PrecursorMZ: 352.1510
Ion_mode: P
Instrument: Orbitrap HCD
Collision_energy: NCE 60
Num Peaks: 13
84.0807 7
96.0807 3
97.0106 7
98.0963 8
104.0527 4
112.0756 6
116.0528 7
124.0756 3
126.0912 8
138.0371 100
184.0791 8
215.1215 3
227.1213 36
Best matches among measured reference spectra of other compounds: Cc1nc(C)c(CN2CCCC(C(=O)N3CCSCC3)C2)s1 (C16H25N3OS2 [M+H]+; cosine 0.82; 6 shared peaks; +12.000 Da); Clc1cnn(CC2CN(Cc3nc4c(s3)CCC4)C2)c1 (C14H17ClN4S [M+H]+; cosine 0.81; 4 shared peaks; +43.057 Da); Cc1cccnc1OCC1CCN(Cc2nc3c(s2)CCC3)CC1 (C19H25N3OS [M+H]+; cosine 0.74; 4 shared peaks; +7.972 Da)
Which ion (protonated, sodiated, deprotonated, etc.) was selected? [M+H]+
If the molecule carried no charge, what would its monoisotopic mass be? 351.1439
MolecularFormula: C17H25N3OS2
Exercise: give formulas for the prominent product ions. 227.1213 C11H19N2OS+; 184.0791 C9H14NOS+; 138.0371 C7H8NS+; 126.0912 C7H12NO+; 116.0528 C5H10NS+; 112.0756 C6H10NO+; 98.0963 C6H12N+; 84.0807 C5H10N+
Compound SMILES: O=C(C1CCCN(Cc2nc3c(s2)CCC3)C1)N1CCSCC1
